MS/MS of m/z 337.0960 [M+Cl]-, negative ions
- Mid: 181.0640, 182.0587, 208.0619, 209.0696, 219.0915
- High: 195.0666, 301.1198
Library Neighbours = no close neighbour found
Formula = C17H14N6
Neutral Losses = ClH (hydrogen chloride) to 301.1198
Smiles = c1ccc(-c2cc(NCc3cccnc3)n3ncnc3n2)cc1
Instrument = Orbitrap ID-X
Collision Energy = 60% (normalized)
